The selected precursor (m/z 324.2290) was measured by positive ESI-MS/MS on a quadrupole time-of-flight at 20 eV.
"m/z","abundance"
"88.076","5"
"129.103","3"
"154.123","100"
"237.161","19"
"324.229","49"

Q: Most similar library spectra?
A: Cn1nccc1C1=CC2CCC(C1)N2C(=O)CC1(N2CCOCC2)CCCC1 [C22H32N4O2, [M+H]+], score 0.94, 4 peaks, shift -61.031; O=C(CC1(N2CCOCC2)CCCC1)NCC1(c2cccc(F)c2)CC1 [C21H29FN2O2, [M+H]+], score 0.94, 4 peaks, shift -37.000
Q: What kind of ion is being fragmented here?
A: [M+H]+
Q: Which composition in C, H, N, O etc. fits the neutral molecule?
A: C17H29N3O3
Q: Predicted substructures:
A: amide; lactam; tertiary amine; piperazine; morpholine
Q: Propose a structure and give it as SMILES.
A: CC1CN(C(=O)CC2(N3CCOCC3)CCCC2)CC(=O)N1C
Q: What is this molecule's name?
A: 1,6-dimethyl-4-{2-[1-(morpholin-4-yl)cyclopentyl]acetyl}piperazin-2-one
